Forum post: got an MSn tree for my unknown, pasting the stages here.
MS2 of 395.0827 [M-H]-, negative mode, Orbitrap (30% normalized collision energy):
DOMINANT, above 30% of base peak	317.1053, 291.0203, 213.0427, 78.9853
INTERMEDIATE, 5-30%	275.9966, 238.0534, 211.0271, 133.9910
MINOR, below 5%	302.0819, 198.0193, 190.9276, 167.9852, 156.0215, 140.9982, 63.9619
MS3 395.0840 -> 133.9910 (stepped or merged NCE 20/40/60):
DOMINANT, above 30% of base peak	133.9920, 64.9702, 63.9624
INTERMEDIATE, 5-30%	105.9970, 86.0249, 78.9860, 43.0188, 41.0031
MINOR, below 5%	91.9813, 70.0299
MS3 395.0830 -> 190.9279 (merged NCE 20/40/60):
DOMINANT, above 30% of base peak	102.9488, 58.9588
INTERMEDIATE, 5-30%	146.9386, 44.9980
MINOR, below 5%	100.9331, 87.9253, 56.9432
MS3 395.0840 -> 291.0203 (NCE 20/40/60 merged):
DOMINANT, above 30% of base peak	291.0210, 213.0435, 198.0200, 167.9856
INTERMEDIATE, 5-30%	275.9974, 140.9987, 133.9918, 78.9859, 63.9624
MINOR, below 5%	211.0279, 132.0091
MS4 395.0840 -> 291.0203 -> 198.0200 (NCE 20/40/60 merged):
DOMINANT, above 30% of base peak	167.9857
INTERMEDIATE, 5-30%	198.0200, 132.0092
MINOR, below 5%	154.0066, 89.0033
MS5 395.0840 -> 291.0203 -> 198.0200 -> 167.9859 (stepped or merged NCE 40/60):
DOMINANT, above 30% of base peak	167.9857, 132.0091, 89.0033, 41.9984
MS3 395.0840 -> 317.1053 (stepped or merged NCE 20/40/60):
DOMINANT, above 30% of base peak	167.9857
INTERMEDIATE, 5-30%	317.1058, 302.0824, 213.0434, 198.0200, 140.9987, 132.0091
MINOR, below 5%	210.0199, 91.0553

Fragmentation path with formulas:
C18H20ClN2O4S- -(C15H16ClNO)-> C3H4NO3S-
C18H20ClN2O4S- -(C8H8)-> C10H12ClN2O4S-
C18H20ClN2O4S- -(CH2O2S)-> C17H18ClN2O2-
What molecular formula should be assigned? C18H21ClN2O4S
Identity: N-(3-chloro-4-methoxyphenyl)-2-[(methylsulfonyl)(2-phenylethyl)amino]acetamide
Candidate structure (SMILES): COc1ccc(NC(=O)CN(CCc2ccccc2)S(C)(=O)=O)cc1Cl
